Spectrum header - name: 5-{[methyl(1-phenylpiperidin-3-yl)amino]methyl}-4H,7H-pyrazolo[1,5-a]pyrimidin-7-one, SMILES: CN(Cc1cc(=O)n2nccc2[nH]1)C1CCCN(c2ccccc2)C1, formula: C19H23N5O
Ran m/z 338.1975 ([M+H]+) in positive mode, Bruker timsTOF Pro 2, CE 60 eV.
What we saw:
160.1128 97
158.0971 67
145.0885 9
144.0809 12
132.0813 100
130.0656 49
118.0657 46
117.0577 15
106.0657 15
104.0501 94
91.0549 11
77.0394 48
Ion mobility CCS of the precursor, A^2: 178.1
